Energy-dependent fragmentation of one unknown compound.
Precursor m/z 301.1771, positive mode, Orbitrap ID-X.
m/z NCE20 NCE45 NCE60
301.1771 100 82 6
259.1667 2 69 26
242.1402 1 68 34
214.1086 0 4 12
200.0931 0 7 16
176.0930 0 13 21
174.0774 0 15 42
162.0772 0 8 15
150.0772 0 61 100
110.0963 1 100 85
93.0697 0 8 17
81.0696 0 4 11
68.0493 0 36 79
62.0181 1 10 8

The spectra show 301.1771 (C15H21N6O+) as the strongest signal at low energy, with 150.0772 (C6H8N5+) taking its place at high energy.
adduct: [M+H]+
formula: C15H20N6O
smiles: CC1CC2CN(C(C)=O)CC2N1c1ncnc2ncn(C)c12
